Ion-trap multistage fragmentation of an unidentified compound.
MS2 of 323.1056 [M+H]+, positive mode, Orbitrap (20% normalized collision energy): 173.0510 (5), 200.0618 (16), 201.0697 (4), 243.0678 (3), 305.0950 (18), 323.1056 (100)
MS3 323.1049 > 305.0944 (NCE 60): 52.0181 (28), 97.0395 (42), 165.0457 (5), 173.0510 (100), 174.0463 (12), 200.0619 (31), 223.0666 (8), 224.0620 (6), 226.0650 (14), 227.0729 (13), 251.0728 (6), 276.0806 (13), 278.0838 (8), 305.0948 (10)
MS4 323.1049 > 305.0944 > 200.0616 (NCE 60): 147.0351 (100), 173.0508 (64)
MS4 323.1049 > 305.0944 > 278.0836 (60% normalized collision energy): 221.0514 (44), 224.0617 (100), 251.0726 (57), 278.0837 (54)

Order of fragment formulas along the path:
C16H12FN6O+ -(H2O)-> C16H10FN6+ -(C5H3N3)-> C11H7FN3+
C16H12FN6O+ -(H2O)-> C16H10FN6+ -(CHN)-> C15H9FN5+
Identify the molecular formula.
C16H11FN6O
Can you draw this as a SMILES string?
O=C(NNc1nc2cc(F)ccc2n2cccc12)c1cnccn1
